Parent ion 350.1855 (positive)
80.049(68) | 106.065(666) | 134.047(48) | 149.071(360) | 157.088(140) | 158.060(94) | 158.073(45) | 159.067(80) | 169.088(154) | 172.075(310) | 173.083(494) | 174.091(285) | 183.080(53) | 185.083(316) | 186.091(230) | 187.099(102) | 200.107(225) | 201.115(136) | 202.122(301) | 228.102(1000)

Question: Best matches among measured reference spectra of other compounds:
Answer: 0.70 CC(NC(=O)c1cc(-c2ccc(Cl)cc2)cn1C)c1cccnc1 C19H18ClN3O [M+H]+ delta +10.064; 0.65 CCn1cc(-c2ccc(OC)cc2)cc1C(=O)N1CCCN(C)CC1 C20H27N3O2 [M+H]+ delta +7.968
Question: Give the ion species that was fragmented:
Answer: [M+H]+
Question: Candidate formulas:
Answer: C18H27ClF3N (-0.5 ppm), C21H23N3O2 (-2.3 ppm), C10H25F2N5O6 (+2.7 ppm), C15H28ClF4NO (-3.8 ppm); 19 CHNOPSFCl formulas within 5 ppm
Question: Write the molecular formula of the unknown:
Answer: C21H23N3O2
Question: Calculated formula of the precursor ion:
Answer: C21H24N3O2+
Question: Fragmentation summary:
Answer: 228.102 C14H14NO2+, 173.083 C11H11NO+, 106.065 C7H8N+
Question: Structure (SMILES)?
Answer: CCn1cc(-c2ccc(OC)cc2)cc1C(=O)NC(C)c1cccnc1
Question: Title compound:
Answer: 1-ETHYL-4-(4-METHOXYPHENYL)-N-[1-(PYRIDIN-3-YL)ETHYL]-1H-PYRROLE-2-CARBOXAMIDE
Question: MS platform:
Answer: Orbitrap ID-X
Question: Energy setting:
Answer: NCE 60%
